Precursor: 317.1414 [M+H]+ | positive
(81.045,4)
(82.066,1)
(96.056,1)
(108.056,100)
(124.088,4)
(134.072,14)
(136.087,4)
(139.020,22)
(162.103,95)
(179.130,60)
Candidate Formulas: C17H21N2O2P (+0.2 ppm), C15H24O5S (-1.0 ppm), C16H17FN4O2 (+1.8 ppm), C15H22ClFN2O2 (-4.0 ppm), C11H23F2N2O4P (-7.0 ppm); 47 CHNOPSFCl formulas within 10 ppm
Formula: C16H17FN4O2
Fragments: 179.130 C9H15N4+, 162.103 C9H12N3+, 139.020 C7H4FO2+, 136.087 C7H10N3+, 134.072 C7H8N3+, 81.045 C4H5N2+
Groups: amide, phenol, benzene ring, piperidine, aryl fluoride
Smiles: c1ccnnc1N1CCC(NC(=O)c2c(O)cccc2F)CC1
Instrument: Bruker timsTOF Pro 2
Collision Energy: 40 eV
Ccs: 176.5
